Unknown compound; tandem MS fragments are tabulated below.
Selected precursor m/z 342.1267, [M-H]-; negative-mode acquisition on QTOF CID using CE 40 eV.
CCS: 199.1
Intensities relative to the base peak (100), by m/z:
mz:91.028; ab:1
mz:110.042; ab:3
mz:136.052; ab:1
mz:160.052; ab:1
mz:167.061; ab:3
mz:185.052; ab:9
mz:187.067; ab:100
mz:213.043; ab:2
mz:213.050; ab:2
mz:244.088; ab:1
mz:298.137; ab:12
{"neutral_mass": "343.1332", "precursor_ion": "C18H17FN3O3-", "fragments": "298.137 C17H17FN3O-; 187.067 C11H8FN2-; 185.052 C11H6FN2-; 167.061 C11H7N2-", "formula": "C18H18FN3O3", "rdbe": "11", "smiles": "O=C(O)C1CCN(C(=O)c2cccnc2Nc2cccc(F)c2)CC1"}
